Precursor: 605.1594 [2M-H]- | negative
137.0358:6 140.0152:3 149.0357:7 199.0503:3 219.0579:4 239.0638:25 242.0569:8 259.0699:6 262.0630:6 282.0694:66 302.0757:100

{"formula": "C12H12F3N3O3", "groups": "amide, pyridine, pyrrolidine, trifluoromethyl", "smiles": "C(N)(=O)C1CN(C(=O)c2ccc(O)nc2)CC1C(F)(F)F", "instrument": "Bruker timsTOF Pro 2", "collision_energy": "20/40/60 eV combined", "ccs": "229.2"}
